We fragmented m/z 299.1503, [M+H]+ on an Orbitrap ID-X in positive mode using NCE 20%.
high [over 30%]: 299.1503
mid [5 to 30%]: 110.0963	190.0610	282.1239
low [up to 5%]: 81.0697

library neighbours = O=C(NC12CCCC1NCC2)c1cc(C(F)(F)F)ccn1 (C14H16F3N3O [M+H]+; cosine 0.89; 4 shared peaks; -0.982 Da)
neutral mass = 298.1430
candidate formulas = C16H18N4O2 (+0.2 ppm), C9H18N10S (-2.1 ppm), C15H22O6 (+4.6 ppm); 14 CHNOPSFCl formulas within 5 ppm
formula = C16H18N4O2
rdbe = 10
groups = amide, secondary amine, pyridine, pyrrolidine
smiles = O=C(NC12CCCC1NCC2)c1coc(-c2ccccn2)n1
